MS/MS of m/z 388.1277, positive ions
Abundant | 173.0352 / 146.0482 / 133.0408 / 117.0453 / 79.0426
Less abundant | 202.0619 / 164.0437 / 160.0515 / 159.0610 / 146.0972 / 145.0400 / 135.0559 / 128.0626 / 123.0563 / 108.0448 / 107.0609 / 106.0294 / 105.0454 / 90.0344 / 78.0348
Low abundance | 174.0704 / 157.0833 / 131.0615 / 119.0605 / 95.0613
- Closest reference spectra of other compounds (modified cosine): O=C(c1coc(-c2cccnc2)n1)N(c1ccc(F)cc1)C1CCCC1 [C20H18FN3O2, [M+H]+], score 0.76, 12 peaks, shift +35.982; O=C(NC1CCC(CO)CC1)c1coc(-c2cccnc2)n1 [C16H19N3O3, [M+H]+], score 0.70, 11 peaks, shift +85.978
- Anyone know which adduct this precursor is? [M+H]+
- Candidate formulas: C13H16F3N9S (+0.7 ppm), C20H16F3N3O2 (+2.5 ppm), C17H17N5O6 (+6.6 ppm), C13H23ClF5NO4 (-8.1 ppm), C18H24ClFNO3P (+9.8 ppm); 131 CHNOPSFCl formulas within 10 ppm
- Provide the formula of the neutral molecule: C20H16F3N3O2
- What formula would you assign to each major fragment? 202.0619 C10H8N3O2+, 173.0352 C9H5N2O2+, 145.0400 C8H5N2O+
- What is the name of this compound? 3-{4-[2-phenyl-2-(trifluoromethyl)pyrrolidine-1-carbonyl]-1,3-oxazol-2-yl}pyridine
- Any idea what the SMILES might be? O=C(c1coc(-c2cccnc2)n1)N1CCCC1(c1ccccc1)C(F)(F)F
- Which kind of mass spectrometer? Bruker timsTOF Pro 2
- Collision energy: 60 eV
- Collision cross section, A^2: 185.6
